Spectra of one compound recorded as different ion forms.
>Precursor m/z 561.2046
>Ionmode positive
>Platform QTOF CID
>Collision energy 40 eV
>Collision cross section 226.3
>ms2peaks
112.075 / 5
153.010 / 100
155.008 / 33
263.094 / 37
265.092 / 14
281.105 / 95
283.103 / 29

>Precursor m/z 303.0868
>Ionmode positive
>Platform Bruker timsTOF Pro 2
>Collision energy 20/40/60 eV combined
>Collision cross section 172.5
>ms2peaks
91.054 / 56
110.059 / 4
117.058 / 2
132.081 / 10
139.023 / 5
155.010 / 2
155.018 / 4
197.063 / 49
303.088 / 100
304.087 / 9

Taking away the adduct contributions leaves 280.0987 from 561.2046 as [2M+H]+; 280.0976 from 303.0868 as [M+Na]+.
FORMULA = C14H17ClN2O2
FRAGMENTS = from the [2M+H]+ precursor, 281.105 C14H18ClN2O2+; 263.094 C14H16ClN2O+; 153.010 C8H6ClO+; 112.075 C6H10NO+
SMILES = Cc1c(Cl)cccc1C(=O)NCC1CCCC(=O)N1
